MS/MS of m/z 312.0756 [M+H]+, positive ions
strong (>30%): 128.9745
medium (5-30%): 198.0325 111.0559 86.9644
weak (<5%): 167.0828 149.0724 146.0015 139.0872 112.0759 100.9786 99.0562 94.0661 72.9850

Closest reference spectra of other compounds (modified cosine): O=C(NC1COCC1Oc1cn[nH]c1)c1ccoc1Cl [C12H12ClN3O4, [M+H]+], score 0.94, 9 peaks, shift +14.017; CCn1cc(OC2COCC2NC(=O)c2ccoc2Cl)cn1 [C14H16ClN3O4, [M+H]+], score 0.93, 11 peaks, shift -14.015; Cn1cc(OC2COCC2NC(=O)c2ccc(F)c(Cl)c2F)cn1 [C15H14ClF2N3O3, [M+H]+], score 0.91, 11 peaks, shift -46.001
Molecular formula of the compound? C13H14ClN3O4
Product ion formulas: 198.0325 C9H9ClNO2+; 128.9745 C5H2ClO2+; 111.0559 C5H7N2O+; 99.0562 C4H7N2O+; 72.9850 C3H2Cl+
Identify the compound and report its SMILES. C1(NC(=O)c2ccoc2Cl)COCC1Oc1cnn(C)c1
Library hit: 2-chloro-N-[(3S,4S)-4-[(1-methyl-1H-pyrazol-4-yl)oxy]oxolan-3-yl]furan-3-carboxamide
MS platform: Bruker timsTOF Pro 2
Collision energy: 40 eV
